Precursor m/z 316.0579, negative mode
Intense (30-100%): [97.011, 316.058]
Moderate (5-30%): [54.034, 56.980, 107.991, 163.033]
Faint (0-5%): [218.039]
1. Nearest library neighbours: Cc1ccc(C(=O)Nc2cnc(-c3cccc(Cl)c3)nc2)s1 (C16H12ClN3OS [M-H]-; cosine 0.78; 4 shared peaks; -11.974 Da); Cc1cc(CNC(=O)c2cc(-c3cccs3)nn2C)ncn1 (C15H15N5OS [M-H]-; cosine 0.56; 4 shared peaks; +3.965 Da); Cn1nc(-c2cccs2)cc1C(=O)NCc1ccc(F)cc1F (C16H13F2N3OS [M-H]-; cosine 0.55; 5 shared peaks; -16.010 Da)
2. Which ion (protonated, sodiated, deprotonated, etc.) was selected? [M-H]-
3. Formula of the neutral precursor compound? C15H15N3OS2
4. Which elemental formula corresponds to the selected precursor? C15H14N3OS2-
5. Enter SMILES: c1(C)csc(C(=O)NCc2cc(-c3cccs3)nn2C)c1
6. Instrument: Orbitrap ID-X
7. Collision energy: NCE 20/30/60 merged
